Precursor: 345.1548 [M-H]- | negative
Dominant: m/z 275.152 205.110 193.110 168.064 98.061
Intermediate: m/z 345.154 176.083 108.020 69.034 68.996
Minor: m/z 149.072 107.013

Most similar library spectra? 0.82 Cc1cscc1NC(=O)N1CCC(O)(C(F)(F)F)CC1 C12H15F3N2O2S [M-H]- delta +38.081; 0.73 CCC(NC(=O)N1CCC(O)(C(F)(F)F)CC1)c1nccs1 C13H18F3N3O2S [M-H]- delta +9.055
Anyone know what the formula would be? C15H21F3N4O2
Ion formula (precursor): C15H20F3N4O2-
How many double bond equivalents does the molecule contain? 6
Write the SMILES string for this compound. CC(C1CC1)n1cc(NC(=O)N2CCC(O)(C(F)(F)F)CC2)cn1
What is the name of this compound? N-[1-(1-cyclopropylethyl)-1H-pyrazol-4-yl]-4-hydroxy-4-(trifluoromethyl)piperidine-1-carboxamide
Instrument: Bruker timsTOF Pro 2
CE: stepped 20/40/60 eV
Collision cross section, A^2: 183.7
